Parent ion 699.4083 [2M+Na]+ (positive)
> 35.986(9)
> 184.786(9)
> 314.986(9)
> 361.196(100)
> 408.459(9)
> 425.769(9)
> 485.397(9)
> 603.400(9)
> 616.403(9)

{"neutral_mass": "338.2107", "formula": "C20H26N4O", "precursor_ion": "C40H52N8NaO2+", "rdbe": "10", "instrument": "Bruker timsTOF Pro 2", "collision_energy": "20 eV", "ccs": "274.5"}
